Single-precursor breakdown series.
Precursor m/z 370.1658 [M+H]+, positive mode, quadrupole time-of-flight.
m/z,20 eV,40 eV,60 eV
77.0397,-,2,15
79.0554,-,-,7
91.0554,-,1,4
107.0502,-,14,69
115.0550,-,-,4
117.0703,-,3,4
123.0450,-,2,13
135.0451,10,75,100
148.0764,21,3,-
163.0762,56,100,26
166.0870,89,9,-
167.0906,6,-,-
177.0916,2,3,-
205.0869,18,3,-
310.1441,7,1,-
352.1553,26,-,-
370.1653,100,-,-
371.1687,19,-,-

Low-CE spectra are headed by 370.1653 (C21H24NO5+); high-CE spectra are headed by 135.0451 (C8H7O2+).
Q: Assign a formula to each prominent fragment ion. 352.1553 C21H22NO4+; 205.0869 C12H13O3+; 166.0870 C9H12NO2+; 163.0762 C10H11O2+; 148.0764 C9H10NO+; 135.0451 C8H7O2+; 123.0450 C7H7O2+; 107.0502 C7H7O+. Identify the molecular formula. C21H23NO5. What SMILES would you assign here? CN(Cc1ccc(C(=O)O)cc1)C(=O)CCc1ccc2c(c1)OCCCO2.
